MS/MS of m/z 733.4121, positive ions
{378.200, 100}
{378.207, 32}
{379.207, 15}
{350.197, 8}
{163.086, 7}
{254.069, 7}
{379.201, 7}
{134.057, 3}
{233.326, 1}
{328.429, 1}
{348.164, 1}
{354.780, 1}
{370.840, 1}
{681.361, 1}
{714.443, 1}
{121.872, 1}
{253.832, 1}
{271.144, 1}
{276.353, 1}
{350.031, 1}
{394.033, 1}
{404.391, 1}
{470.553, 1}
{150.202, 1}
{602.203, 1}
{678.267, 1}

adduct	[2M+Na]+
formula	C18H25N7O
precursor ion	C36H50N14NaO2+
fragments	378.200 C18H25N7NaO+, 134.057 C6H9NNaO+
smiles	CCn1nnc(C)c1C(=O)N1CC(c2nc(C3CC3)n[nH]2)C(C2CC2)C1
instrument	Bruker timsTOF Pro 2
collision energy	20/40/60 eV combined
ccs	274.9
